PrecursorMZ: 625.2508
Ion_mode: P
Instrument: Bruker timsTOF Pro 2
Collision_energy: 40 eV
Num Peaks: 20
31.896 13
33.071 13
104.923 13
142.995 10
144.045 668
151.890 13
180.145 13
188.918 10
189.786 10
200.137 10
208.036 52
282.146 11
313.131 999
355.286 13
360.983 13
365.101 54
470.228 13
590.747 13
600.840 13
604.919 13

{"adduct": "[2M+H]+", "neutral_mass": "312.1222", "formula": "C16H16N4O3", "groups": "amide; benzene ring; indole; pyrazole", "smiles": "O=C(NC1COCC1Oc1cn[nH]c1)c1ccc2cc[nH]c2c1", "name": "N-[(3S,4S)-4-(1H-pyrazol-4-yloxy)oxolan-3-yl]-1H-indole-6-carboxamide"}
